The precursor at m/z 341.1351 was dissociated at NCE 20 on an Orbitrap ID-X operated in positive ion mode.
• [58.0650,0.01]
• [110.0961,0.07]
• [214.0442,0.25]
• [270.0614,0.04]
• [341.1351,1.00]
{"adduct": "[M+H]+", "neutral_mass": "340.1279", "candidate_formulas": "C16H24N2O2S2 (-0.3 ppm), C8H17F5N6O3 (-1.2 ppm), C11H19F3N6OS (-4.4 ppm); 35 CHNOPSFCl formulas within 5 ppm", "formula": "C16H24N2O2S2", "neutral_losses": "C4H9N (pyrrolidine) to 270.0614", "rdbe": "6", "groups": "tertiary amine, sulfonamide, thioether, benzene ring, pyrrolidine", "smiles": "O=S(=O)(c1ccccc1)N1CCCSCC1CN1CCCC1"}
